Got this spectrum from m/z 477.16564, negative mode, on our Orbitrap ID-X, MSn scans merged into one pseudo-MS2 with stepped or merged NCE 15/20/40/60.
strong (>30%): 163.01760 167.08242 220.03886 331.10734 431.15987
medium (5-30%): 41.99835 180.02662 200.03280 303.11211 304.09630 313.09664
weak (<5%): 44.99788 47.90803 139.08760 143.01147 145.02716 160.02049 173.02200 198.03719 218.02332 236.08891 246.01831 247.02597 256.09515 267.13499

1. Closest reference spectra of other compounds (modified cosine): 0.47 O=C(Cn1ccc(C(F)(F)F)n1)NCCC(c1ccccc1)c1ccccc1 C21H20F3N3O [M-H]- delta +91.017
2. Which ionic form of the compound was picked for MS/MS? [M+HCOO]-
3. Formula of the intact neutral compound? C20H24F4N2O4
4. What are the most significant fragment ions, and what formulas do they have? 431.15987 C20H23F4N2O4-, 331.10734 C15H15F4N2O2-, 304.09630 C14H14F4NO2-, 220.03886 C9H6F4NO-, 200.03280 C9H5F3NO-, 180.02662 C9H4F2NO-, 167.08242 C8H11N2O2-, 163.01760 C7H3F4-
5. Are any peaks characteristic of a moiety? 41.99835 = cyanate
6. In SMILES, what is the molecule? CC(C)(C)OC(=O)N1CCC(C(=O)NCC(=O)c2ccc(F)c(C(F)(F)F)c2)CC1
